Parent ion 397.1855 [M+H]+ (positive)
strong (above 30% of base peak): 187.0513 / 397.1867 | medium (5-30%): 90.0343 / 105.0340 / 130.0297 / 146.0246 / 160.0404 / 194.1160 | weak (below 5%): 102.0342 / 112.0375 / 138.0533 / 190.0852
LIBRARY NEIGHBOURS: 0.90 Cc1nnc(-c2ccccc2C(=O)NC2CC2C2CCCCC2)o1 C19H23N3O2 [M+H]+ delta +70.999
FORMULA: C19H23F3N4O2
DIAGNOSTIC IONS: 105.0340 = benzoyl
RDBE: 9
SMILES: Cc1nnc(-c2ccccc2C(=O)NCCC2CCN(CC(F)(F)F)CC2)o1
INSTRUMENT: Bruker timsTOF Pro 2
COLLISION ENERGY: stepped 20/40/60 eV
CCS: 182.3
